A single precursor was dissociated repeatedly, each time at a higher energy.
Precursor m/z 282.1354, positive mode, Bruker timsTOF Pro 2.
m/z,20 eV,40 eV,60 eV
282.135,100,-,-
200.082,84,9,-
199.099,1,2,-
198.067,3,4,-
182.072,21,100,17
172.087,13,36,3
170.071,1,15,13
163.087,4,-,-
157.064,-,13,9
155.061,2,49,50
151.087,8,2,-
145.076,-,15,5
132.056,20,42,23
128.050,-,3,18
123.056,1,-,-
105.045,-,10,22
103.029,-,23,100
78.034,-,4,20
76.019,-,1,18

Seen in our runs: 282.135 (C15H16N5O+) tops the low-energy scan, 103.029 (C6H3N2+) tops the high-energy scan.
1. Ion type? [M+H]+
2. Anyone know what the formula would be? C15H15N5O
3. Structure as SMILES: c1(N2CCC(c3nc(C4CC4)no3)C2)ncccc1C#N
4. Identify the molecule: 2-[3-(3-cyclopropyl-1,2,4-oxadiazol-5-yl)pyrrolidin-1-yl]pyridine-3-carbonitrile
